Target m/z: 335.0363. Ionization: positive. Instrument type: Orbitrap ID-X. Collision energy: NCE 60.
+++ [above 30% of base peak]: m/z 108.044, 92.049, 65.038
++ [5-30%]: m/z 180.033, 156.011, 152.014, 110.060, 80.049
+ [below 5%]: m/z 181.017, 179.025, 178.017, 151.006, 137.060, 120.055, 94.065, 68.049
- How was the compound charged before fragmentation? [M+H]+
- Possible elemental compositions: C14H11ClN4O2S (-0.3 ppm), C11H14N2O6S2 (-0.9 ppm), C10HF3N10O (+1.0 ppm), C19H7FO5 (+3.8 ppm); 59 CHNOPSFCl formulas within 5 ppm
- What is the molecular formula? C14H11ClN4O2S
- What's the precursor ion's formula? C14H12ClN4O2S+
- Which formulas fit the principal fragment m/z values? 180.033 C8H7ClN3+; 156.011 C6H6NO2S+; 92.049 C6H6N+
- RDBE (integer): 11
- Groups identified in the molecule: aniline nitrogen, sulfonamide, benzene ring, aryl chloride
- Proper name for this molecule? Chlorsulfaquinoxaline
- Give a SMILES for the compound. Nc1ccc(S(=O)(=O)Nc2cnc3c(Cl)cccc3n2)cc1
